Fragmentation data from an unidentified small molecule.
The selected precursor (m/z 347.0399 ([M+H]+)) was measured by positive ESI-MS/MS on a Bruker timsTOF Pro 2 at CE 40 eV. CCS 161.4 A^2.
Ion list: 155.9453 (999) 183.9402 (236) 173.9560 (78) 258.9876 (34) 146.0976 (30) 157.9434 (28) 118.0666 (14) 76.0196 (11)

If [M+H]+ is correct, the neutral compound is 347.0399 - 1.0073 = 346.0326 Da.
Elemental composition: C16H15BrN2O2, +2.7 ppm, RDBE 10.
Fragment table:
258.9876 C12H8BrN2+, loss of C4H8O2
183.9402 C6H3BrNO+, loss of C10H13NO
155.9453 C5H3BrN+, loss of C11H13NO2
Bond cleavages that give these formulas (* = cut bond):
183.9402 *C(=O)c1ncccc1Br
155.9453 *c1ncccc1Br
These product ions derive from O1CCC(N(C(=O)c2ncccc2Br)c2ccccc2)C1, molecular formula C16H15BrN2O2.
